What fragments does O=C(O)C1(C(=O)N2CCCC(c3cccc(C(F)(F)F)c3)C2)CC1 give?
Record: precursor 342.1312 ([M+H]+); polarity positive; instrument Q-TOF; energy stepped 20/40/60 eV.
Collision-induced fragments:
strong (>30%): 113.024 159.043 256.095 324.121 342.132
medium (5-30%): 95.014 97.029 165.052 185.058 228.100 230.115 322.126
Collision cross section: 176.6
